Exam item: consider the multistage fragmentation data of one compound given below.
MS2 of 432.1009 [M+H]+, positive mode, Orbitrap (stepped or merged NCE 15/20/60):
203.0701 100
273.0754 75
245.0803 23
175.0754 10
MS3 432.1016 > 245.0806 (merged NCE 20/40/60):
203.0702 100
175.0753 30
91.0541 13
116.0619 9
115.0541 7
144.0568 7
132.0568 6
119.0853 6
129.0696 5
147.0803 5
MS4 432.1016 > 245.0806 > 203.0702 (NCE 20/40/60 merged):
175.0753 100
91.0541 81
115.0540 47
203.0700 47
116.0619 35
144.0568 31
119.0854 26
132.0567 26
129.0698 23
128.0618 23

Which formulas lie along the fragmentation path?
C22H20ClFNO5+ -(C8H7ClFNO)-> C14H13O4+ -(C2H2O)-> C12H11O3+
Question: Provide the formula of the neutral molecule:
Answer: C22H19ClFNO5
Question: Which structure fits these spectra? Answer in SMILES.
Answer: c1(Cl)cccc(F)c1CNC(=O)Cc1c(C)c2c(OC(C)=O)cc(C)cc2oc1=O
Question: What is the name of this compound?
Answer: 3-{2-[(2-chloro-6-fluorobenzyl)amino]-2-oxoethyl}-4,7-dimethyl-2-oxo-2H-chromen-5-yl acetate
